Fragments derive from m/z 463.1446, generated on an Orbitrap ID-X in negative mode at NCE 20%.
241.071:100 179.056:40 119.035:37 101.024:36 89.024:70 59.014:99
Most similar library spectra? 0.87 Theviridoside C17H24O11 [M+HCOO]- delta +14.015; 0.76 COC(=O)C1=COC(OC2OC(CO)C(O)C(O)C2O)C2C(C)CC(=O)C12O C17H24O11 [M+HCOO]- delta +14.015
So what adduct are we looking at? [M-H]-
Give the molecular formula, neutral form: C19H28O13
Predicted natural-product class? Terpenoids > Monoterpenoids > Secoiridoid monoterpenoids
Deduced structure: COC(=O)C1=COC(OC2OC(CO)C(O)C(O)C2O)C(C(C)OC(C)=O)C1CC(=O)O
Annotated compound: Diderroside
The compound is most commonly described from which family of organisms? Rubiaceae
